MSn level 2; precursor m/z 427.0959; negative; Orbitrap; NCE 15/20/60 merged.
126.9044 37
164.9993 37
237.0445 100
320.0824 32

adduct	[M+Cl]-
formula	C16H20N6O4S
precursor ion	C16H20ClN6O4S-
fragments	320.0824 C13H14N5O3S-, 237.0445 C9H9N4O2S-
smiles	CC(Sc1nnc(-c2ccco2)n1CCC(N)=O)C(=O)NC(=O)NC1CC1
